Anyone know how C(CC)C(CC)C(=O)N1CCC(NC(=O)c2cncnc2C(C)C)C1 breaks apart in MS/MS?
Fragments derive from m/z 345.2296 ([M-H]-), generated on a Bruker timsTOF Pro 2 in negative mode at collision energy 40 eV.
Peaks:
| m/z | rel. int. | ion |
|---|---|---|
| 79.031 | 7 | C4H3N2- |
| 93.046 | 100 | C5H5N2- |
| 107.036 | 67 |  |
| 121.077 | 39 | C7H9N2- |
| 128.108 | 6 | C7H14NO- |
| 142.123 | 15 | C8H16NO- |
| 345.229 | 14 | C19H29N4O2- |
